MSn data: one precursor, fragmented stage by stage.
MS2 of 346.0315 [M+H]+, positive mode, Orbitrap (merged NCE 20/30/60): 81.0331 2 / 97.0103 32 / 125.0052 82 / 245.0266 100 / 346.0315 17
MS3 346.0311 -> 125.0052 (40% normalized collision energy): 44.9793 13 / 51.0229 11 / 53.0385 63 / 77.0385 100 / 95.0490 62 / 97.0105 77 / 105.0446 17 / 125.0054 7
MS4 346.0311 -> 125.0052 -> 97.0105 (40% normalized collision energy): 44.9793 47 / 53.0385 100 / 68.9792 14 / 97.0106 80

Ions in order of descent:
C15H12N3O3S2+ -(C9H7N3O2S)-> C6H5OS+ -(CO)-> C5H5S+
{"formula": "C15H11N3O3S2", "smiles": "O=C(Nc1nncs1)c1ccc(S(=O)(=O)c2ccccc2)cc1"}
